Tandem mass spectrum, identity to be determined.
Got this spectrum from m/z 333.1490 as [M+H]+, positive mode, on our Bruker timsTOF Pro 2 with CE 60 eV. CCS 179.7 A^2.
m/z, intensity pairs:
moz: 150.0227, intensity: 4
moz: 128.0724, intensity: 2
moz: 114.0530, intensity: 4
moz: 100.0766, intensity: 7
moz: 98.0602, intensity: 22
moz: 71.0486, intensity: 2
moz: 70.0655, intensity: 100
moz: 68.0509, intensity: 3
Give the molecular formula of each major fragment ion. 150.0227 C4H8NO3S+, 100.0766 C5H10NO+, 98.0602 C5H8NO+, 70.0655 C4H8N+. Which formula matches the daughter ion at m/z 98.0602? C5H8NO+. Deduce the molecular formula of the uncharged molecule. C14H24N2O5S. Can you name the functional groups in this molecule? carboxylic acid; amide; sulfonamide; pyrrolidine. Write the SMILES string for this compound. CC1CCC(NS(=O)(=O)CC(=O)N2CCCC2C(=O)O)CC1.
